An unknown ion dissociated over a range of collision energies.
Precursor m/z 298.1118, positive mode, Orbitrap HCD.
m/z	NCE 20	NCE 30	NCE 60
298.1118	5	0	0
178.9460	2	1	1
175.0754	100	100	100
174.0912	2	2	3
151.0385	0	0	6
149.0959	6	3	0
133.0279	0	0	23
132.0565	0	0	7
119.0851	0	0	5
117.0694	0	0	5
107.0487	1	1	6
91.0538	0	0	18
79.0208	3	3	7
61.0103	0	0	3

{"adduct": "[M+H]+", "fragments": "175.0754 C11H11O2+, 133.0279 C8H5O2+, 91.0538 C7H7+", "formula": "C14H19NO4S", "smiles": "CC(C)S(=O)(=O)NC(=O)c1ccc2c(c1)C(C)(C)CO2"}
